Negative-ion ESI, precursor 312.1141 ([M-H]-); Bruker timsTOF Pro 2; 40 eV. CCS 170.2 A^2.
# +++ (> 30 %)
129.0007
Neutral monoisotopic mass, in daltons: 313.1209. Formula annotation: C12H19N5O3S. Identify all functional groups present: amide, thioether, piperazine. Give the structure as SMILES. CC(=O)N1CCN(C(=O)C(C)Sc2n[nH]c(=O)n2C)CC1.
